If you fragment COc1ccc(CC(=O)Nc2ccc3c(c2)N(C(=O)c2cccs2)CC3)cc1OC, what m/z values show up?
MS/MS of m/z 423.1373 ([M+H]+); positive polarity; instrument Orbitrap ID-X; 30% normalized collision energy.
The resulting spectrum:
**strong [over 30%]** 151.0752 245.0742
**medium [5 to 30%]** 110.9898 161.0708 423.1365
**weak [up to 5%]** 339.1335
